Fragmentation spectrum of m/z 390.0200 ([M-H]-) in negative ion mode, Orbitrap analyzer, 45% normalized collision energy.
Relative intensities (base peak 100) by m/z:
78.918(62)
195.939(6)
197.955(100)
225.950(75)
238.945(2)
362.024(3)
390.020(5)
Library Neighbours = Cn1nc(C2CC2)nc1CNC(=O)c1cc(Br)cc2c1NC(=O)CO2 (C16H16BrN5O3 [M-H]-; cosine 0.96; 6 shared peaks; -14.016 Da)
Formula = C15H14BrN5O3
Fragments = 225.950 C8H5BrNO2-; 197.955 C7H5BrNO-; 195.939 C7H3BrNO-; 78.918 Br-
Smiles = O=C1COc2cc(Br)cc(C(=O)NCc3nncn3C3CC3)c2N1
